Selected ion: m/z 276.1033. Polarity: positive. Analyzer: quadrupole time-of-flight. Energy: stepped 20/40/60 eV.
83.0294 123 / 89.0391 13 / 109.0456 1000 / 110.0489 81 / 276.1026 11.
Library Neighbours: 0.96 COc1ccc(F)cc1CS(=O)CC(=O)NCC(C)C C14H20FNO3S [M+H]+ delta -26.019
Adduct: [M+H]+
Formula: C15H14FNO3
Precursor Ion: C15H15FNO3+
Rdbe: 9
Name: (4-fluorophenyl)methyl 2-ethoxypyridine-3-carboxylate
Smiles: CCOc1ncccc1C(=O)OCc1ccc(F)cc1
